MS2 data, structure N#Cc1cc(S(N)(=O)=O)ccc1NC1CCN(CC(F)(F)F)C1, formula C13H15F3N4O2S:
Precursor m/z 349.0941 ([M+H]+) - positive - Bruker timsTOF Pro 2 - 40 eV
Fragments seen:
(152.069 100)(C6H9F3N+) (110.022 72)(C3H3F3N+) (83.011 8)(C2H2F3+) (112.037 8)(C3H5F3N+) (150.053 6)(C6H7F3N+) (132.068 4)(C8H8N2+) (212.050 2) (92.031 2)(C3H4F2N+)
CCS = 176.4
